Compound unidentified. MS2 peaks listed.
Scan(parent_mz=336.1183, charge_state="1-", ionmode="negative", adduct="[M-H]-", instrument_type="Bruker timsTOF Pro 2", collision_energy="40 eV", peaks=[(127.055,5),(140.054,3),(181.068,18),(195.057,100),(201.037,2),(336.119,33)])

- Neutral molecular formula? C19H19N3OS
- Functional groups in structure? amide, secondary amine, benzene ring, piperidine, thiazole
- Connectivity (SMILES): O=C(Nc1nc(C2CCNCC2)cs1)c1cccc2ccccc12
- What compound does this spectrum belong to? N-[4-(piperidin-4-yl)-1,3-thiazol-2-yl]naphthalene-1-carboxamide
